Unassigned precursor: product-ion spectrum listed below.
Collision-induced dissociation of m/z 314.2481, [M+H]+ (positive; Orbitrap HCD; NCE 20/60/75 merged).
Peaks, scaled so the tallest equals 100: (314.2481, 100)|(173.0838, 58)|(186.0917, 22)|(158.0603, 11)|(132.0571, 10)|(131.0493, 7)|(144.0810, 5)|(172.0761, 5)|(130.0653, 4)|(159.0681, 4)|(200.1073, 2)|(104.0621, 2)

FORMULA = C21H31NO
SMILES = CCCCCCCCCCCc1cc(=O)c2ccccc2n1C
NAME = 1-Methyl-2-undecylquinolin-4(1H)-one
